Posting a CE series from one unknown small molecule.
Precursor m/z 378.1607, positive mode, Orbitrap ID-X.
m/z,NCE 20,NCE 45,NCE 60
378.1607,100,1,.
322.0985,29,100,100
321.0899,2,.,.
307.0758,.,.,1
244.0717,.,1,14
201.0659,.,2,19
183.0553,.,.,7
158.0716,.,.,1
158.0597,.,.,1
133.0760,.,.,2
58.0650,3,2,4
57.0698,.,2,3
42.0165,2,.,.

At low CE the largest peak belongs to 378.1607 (C22H21FN3O2+); by high CE, 322.0985 (C18H13FN3O2+) is largest.
Which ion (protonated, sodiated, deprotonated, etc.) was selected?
[M+H]+
Which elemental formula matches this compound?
C22H20FN3O2
Can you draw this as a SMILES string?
CC(C)Cn1c(-c2ccc(F)cc2)nc2c(c(=O)c3ccccc3n2C)c1=O
